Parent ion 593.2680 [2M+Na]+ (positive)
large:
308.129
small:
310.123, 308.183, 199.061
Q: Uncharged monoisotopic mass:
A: 285.1399
Q: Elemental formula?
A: C14H23NO3S
Q: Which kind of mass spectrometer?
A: Bruker timsTOF Pro 2
Q: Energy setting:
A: 60 eV
Q: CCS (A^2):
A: 232.4
